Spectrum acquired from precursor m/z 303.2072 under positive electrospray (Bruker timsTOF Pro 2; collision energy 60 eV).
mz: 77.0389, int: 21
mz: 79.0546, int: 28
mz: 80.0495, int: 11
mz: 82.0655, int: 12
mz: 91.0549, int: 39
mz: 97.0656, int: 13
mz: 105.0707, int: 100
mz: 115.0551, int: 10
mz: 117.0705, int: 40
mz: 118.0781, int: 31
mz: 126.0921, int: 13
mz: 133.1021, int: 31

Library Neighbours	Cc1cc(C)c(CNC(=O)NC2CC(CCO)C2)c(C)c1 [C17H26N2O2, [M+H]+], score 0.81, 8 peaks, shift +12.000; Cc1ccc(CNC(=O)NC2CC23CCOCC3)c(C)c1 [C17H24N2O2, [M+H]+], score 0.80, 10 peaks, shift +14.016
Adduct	[M+H]+
Formula	C18H26N2O2
Smiles	CC(C)c1ccc(CNC(=O)C23CCOCC2CNC3)cc1
